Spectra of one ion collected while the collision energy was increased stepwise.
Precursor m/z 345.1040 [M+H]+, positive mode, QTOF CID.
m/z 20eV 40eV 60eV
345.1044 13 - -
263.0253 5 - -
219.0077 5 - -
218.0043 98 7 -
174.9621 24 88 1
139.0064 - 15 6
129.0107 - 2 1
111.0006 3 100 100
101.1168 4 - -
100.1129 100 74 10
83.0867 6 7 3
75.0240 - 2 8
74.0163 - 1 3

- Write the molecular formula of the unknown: C15H21ClN2O3S
- Proposed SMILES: CC(NS(=O)(=O)c1ccc(Cl)cc1)C(=O)NC1(C(C)C)CC1
- Identify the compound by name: (2S)-2-(4-chlorobenzenesulfonamido)-N-[1-(propan-2-yl)cyclopropyl]propanamide
